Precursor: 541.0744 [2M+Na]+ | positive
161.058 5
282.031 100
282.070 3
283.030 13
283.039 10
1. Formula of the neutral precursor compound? C12H9N3O2S
2. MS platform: Bruker timsTOF Pro 2
3. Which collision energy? 20/40 eV combined
